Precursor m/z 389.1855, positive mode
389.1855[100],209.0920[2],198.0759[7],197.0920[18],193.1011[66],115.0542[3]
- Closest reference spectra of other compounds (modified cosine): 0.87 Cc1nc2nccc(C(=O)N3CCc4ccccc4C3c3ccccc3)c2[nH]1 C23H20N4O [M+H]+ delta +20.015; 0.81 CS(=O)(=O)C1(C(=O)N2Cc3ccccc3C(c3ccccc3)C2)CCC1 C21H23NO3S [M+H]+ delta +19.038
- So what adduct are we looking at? [M+H]+
- Possible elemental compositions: C12H24F4N8S (+0.4 ppm), C24H24N2O3 (-1.2 ppm), C19H33ClN2S2 (+2.2 ppm); 49 CHNOPSFCl formulas within 5 ppm
- Elemental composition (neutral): C24H24N2O3
- What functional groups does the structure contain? amide, benzene ring
- Translate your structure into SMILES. O=C(c1coc(C2CCOCC2)n1)N1Cc2ccccc2C(c2ccccc2)C1
- MS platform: Orbitrap ID-X
- Which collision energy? 20% (normalized)
